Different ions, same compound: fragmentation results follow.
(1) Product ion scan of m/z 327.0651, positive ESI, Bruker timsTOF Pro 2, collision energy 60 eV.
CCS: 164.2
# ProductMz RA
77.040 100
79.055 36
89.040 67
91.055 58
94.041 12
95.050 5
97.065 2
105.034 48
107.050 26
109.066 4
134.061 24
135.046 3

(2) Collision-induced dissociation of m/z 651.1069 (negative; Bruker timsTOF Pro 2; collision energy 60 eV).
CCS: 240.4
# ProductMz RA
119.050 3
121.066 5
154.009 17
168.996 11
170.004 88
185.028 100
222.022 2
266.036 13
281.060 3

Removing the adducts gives 326.0578 from 327.0651 as [M+H]+, 326.0571 from 651.1069 as [2M-H]-.
Determine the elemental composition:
C13H14N2O6S
Identify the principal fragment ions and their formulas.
from the [2M-H]- precursor, 185.028 C8H9O3S-; 168.996 C7H5O3S-; 121.066 C8H9O-
Structure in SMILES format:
O=S(=O)(Nc1cnoc1C)c1cc(CC(=O)O)ccc1OC
Give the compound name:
2-{4-methoxy-3-[(5-methyl-1,2-oxazol-4-yl)sulfamoyl]phenyl}acetic acid
